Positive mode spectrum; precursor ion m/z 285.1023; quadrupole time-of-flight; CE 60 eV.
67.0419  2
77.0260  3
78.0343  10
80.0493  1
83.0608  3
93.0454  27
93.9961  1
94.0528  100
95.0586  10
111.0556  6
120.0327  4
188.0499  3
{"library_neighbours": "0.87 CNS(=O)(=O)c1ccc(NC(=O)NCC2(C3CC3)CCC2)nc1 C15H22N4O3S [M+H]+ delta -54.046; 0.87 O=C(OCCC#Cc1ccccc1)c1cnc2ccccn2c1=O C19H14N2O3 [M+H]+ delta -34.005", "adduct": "[M+H]+", "neutral_mass": "284.0943", "candidate_formulas": "C11H22ClO4P (+2.1 ppm), C11H16N4O3S (+2.5 ppm), C8H15ClF2N6O (-4.8 ppm), C17H17O2P (-5.6 ppm); 32 CHNOPSFCl formulas within 10 ppm", "formula": "C11H16N4O3S", "smiles": "CNS(=O)(=O)c1ccc(NC(=O)NC2CCC2)nc1", "name": "3-cyclobutyl-1-[5-(methylsulfamoyl)pyridin-2-yl]urea"}
